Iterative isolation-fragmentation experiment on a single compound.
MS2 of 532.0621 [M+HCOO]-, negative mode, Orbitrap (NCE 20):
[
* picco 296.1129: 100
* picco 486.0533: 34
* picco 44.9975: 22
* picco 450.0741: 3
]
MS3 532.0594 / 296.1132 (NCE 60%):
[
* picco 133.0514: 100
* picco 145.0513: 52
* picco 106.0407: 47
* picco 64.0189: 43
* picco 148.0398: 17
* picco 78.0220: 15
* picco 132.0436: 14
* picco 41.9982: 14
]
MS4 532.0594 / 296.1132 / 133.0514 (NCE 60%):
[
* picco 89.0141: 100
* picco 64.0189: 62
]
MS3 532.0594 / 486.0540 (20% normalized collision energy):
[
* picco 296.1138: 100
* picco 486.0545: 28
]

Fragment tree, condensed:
C23H20Cl2N5O4S-, minus CH2O2 gives C22H18Cl2N5O2S-
Q: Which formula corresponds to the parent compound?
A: C22H19Cl2N5O2S
Q: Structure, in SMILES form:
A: COc1ccc(C(=O)NCCc2nnc3ccc(SCc4ccc(Cl)cc4Cl)nn23)cc1
